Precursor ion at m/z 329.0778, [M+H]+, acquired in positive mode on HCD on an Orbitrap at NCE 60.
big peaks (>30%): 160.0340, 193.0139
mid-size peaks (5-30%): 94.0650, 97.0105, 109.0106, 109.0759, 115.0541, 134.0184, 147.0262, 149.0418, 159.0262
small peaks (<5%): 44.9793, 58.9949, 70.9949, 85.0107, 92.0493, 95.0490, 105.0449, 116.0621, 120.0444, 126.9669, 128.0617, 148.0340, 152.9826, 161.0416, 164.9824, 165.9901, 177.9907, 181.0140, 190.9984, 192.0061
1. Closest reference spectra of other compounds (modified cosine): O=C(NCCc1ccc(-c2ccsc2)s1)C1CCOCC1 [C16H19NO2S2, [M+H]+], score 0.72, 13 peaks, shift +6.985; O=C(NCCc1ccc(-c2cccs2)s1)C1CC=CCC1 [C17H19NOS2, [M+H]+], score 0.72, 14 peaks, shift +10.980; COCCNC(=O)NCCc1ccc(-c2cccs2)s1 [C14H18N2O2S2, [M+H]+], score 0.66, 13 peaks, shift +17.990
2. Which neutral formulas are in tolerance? C17H16N2OS2 (+0.4 ppm), C9H18ClFN6S2 (-0.5 ppm), C13H19ClF2O3S (-1.9 ppm), C15H17ClO6 (-2.6 ppm), C12H16F4N2S2 (+4.3 ppm); 43 CHNOPSFCl formulas within 5 ppm
3. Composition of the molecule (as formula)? C17H16N2OS2
4. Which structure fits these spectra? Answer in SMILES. O=C(NCCc1ccc(-c2cccs2)s1)Nc1ccccc1
